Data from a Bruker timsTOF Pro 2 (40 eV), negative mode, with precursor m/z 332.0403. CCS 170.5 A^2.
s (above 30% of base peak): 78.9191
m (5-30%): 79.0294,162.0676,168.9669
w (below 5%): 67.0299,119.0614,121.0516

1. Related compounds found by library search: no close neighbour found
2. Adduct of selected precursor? [M-H]-
3. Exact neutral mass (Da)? 333.0477
4. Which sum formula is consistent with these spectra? C15H16BrN3O
5. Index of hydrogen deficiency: 9
6. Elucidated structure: CC(C)(Cc1ccc(Br)cc1)NC(=O)c1ccnnc1
